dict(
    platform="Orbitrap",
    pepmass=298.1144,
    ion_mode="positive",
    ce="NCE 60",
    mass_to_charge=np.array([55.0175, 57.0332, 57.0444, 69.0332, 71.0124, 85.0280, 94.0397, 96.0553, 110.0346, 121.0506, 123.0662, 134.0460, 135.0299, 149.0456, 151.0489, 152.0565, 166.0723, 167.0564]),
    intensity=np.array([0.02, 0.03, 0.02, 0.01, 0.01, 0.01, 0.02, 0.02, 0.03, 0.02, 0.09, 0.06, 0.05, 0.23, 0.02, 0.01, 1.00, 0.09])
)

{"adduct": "[M+H]+", "neutral_mass": "297.1073", "formula": "C11H15N5O5", "fragments": "166.0723 C6H8N5O+; 149.0456 C6H5N4O+; 135.0299 C5H3N4O+; 134.0460 C5H4N5+; 123.0662 C5H7N4+", "neutral_losses": "C5H8O4 (an anhydropentose) to 166.0723", "class": "Nucleosides, nucleotides, and analogues > Purine nucleosides", "np_class": "Carbohydrates / Nucleosides", "groups": "alcohol; methoxy; imidazole; pyrimidine", "smiles": "C1(O)C(O)C(CO)OC1n1cnc2c(N)nc(OC)nc21", "name": "Spongosine"}
